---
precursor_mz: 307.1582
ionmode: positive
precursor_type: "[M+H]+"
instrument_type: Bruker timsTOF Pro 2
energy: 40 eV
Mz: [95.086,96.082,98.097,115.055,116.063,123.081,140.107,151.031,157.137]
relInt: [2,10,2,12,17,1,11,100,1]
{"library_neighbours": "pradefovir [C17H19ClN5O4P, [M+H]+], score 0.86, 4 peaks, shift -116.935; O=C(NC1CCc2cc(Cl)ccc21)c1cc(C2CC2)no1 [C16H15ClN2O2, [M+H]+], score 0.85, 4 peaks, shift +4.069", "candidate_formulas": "C17H23ClN2O (+3.4 ppm), C12H23FN4O2S (-5.4 ppm), C15H19FN4O2 (+5.6 ppm); 28 CHNOPSFCl formulas within 10 ppm", "formula": "C17H23ClN2O", "fragments": "151.031 C9H8Cl+, 140.107 C8H14NO+, 116.063 C9H8+, 115.055 C9H7+, 96.082 C6H10N+", "smiles": "C(C(=O)NC1CCc2cc(Cl)ccc21)C1CCCNCC1"}
